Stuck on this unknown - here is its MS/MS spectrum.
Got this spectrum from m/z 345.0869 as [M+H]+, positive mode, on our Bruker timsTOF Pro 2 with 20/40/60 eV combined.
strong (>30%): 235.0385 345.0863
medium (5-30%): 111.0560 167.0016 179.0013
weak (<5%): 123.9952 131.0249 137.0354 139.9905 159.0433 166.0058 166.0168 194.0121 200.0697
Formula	C15H13ClN6O2
Smiles	COc1ccc(C(=O)Nc2ccc(-c3n[nH]c(C)n3)c(Cl)c2)nn1
